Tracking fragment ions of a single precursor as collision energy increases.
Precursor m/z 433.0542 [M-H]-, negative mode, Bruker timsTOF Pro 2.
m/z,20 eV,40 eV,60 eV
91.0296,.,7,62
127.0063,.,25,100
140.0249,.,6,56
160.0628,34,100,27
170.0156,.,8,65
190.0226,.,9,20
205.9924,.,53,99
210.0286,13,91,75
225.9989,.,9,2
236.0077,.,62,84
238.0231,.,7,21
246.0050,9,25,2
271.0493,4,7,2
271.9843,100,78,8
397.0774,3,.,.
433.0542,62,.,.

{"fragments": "271.9843 C10H2ClF3N3O-, 246.0050 C9H4ClF3N3-, 238.0231 C10H3F3N3O-, 236.0077 C10HF3N3O-, 210.0286 C9H3F3N3-, 205.9924 C9H2ClFN3-, 190.0226 C9H2F2N3-, 160.0628 C7H6N5-", "formula": "C17H10ClF3N8O", "smiles": "O=C(Nc1ccc(-n2nccn2)nc1)c1cnn(-c2ncccc2Cl)c1C(F)(F)F"}
